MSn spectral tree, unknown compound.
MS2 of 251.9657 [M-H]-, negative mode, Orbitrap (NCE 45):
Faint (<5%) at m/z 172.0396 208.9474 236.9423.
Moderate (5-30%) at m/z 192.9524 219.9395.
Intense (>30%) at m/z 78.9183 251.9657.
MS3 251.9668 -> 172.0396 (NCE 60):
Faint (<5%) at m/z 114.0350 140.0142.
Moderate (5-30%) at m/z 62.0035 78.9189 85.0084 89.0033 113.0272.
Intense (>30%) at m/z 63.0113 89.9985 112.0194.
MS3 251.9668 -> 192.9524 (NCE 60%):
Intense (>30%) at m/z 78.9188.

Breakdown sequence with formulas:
C10H7BrNO2- -(BrH)-> C10H6NO2-
C10H7BrNO2- -(C2H3O2)-> C8H4BrN-
formula: C10H8BrNO2
smiles: COC(=O)c1c[nH]c2ccc(Br)cc12
